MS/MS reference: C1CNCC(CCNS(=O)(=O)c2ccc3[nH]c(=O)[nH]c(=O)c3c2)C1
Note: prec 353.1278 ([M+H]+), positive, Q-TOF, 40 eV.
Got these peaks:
**Abundant (> 30 %)** 112.1123 [C7H14N+], 161.0349 [C8H5N2O2+], 224.9971 [C8H5N2O4S+]
**Less abundant (5–30 %)** 82.0652 [C5H8N+], 84.0808 [C5H10N+], 95.0857 [C7H11+], 110.0965 [C7H12N+], 111.1043 [C7H13N+], 177.0304, 336.1008 [C15H18N3O4S+], 353.1276 [C15H21N4O4S+]
**Low abundance (≤ 5 %)** 83.0852 [C6H11+]
CCS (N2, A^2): 180.3
